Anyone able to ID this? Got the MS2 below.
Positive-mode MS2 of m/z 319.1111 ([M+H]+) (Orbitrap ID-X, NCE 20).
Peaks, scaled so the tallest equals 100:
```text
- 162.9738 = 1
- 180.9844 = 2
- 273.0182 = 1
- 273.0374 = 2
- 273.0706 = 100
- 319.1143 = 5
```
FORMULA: C16H18N2O3S
SMILES: CCOC(=O)c1c(NC(=O)c2cccnc2)sc(C)c1CC
NAME: GNF-Pf-1575
